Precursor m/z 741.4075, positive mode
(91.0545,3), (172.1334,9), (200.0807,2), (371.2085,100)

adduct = [2M+H]+
neutral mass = 370.2005
formula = C20H26N4O3
precursor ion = C40H53N8O6+
fragments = 371.2085 C20H27N4O3+, 172.1334 C9H18NO2+, 91.0545 C7H7+
diagnostic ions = 91.0545 = benzyl/tropylium
rdbe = 10
smiles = CC1CN(C(=O)Nc2cnn(Cc3ccccc3)c2)CC2(CCOCC2)O1
instrument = Bruker timsTOF Pro 2
collision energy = 40 eV
ccs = 281.5
